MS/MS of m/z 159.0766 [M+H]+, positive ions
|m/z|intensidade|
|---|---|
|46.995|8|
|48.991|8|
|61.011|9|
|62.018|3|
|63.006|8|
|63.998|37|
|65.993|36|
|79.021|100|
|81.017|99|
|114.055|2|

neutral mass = 158.0691
candidate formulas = C6H10N2O3 (+1.1 ppm)
formula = C6H10N2O3
rdbe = 3
class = Amino acids, peptides, and analogues
smiles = NC(=O)CN1CC(O)CC1=O
name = oxiracetam
instrument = Orbitrap ID-X
collision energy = merged NCE 15/20/60
